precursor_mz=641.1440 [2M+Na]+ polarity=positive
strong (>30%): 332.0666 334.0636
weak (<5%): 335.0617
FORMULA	C15H16ClNO4
PRECURSOR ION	C30H32Cl2N2NaO8+
INSTRUMENT	Bruker timsTOF Pro 2
COLLISION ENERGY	stepped 20/40/60 eV
CCS	242.4
